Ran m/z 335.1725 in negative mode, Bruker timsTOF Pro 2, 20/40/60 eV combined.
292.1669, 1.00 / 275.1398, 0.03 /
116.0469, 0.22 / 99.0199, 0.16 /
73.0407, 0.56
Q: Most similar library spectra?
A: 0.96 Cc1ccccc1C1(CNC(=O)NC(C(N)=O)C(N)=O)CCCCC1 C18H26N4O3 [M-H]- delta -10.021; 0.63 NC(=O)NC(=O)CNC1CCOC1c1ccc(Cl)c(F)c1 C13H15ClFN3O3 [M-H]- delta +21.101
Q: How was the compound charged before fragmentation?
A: [M-H]-
Q: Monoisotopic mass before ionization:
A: 336.1798
Q: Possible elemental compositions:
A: C16H24N4O4 (+0.1 ppm), C11H24F4N4O3 (+3.9 ppm), C14H29FN4S2 (-5.9 ppm), C14H21FN8O (-7.3 ppm); 29 CHNOPSFCl formulas within 10 ppm
Q: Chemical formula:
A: C16H24N4O4
Q: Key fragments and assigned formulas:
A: 292.1669 C15H22N3O3-, 116.0469 C3H6N3O2-, 73.0407 C2H5N2O-
Q: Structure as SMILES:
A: CC(C)(C)OCc1cccc(CNC(=O)NC(C(N)=O)C(N)=O)c1
Q: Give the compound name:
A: 2-{[({3-[(tert-butoxy)methyl]phenyl}methyl)carbamoyl]amino}propanediamide
